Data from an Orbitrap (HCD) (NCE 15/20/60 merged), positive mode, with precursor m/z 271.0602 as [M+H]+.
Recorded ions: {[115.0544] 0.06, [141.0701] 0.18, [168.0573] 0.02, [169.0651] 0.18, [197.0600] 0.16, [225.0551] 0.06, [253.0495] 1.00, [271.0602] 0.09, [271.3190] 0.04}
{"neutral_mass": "270.0528", "precursor_ion": "C15H11O5+", "fragments": "253.0495 C15H9O4+, 225.0551 C14H9O3+, 197.0600 C13H9O2+", "neutral_losses": "H2O (water) to 253.0495", "formula": "C15H10O5", "rdbe": "11", "class": "Organoheterocyclic compounds > Benzoxepines", "groups": "phenol, benzene ring", "smiles": "c1(O)cc(C)cc2oc(=O)c3cccc(O)c3c(=O)c12", "name": "Alternaphenol B"}
